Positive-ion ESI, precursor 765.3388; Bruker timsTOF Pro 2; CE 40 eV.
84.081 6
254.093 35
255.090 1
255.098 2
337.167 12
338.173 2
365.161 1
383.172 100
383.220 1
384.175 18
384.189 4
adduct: [2M+H]+
neutral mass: 382.1641
formula: C20H22N4O4
diagnostic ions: 84.081 = tetrahydropyridinium (piperidine type)
smiles: Cc1ncc(C(=O)Nc2cccc(C(=O)N3CCCCC3C(=O)O)c2)c(C)n1
